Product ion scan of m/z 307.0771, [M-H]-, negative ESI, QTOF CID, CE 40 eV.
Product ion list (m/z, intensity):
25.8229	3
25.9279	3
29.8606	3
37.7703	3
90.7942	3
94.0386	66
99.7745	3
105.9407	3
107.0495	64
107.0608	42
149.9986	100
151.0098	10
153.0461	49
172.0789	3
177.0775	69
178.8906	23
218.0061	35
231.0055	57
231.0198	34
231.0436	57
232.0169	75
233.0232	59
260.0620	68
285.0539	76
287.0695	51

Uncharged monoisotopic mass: 308.0840
Looking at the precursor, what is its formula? C14H13ClFN4O-
Assigned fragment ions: 260.0620 C13H11ClN3O-; 233.0232 C10H6ClN4O-; 232.0169 C10H5ClN4O-; 231.0436 C11H8ClN4-; 177.0775 C8H9N4O-
Peak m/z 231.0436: C11H8ClN4-
Interpret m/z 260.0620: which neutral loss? CH2FN
Give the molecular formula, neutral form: C14H14ClFN4O
Calculate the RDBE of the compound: 9
Top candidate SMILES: O=C(c1cc(Cl)ccc1F)N1CCCCC1c1nc[nH]n1
